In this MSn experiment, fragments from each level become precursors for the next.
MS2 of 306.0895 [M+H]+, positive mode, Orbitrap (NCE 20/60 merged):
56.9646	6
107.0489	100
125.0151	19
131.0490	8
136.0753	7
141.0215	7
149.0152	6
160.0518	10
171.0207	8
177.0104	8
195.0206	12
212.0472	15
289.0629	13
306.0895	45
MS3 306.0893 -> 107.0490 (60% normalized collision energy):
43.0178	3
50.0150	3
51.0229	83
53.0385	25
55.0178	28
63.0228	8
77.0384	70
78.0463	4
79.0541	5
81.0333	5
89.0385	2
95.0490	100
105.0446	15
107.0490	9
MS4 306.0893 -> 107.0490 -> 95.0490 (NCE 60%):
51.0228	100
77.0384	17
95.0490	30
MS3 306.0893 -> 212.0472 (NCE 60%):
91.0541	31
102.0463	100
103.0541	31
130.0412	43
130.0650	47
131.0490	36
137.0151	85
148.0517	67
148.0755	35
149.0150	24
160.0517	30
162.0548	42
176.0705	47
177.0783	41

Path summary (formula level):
C16H17ClNO3+ -(C9H10ClNO2)-> C7H7O+ -(C)-> C6H7O+
C16H17ClNO3+ -(C6H6O)-> C10H11ClNO2+
1. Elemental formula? C16H16ClNO3
2. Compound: fenoldopam
3. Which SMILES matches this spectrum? Oc1ccc(C2CNCCc3c2cc(O)c(O)c3Cl)cc1
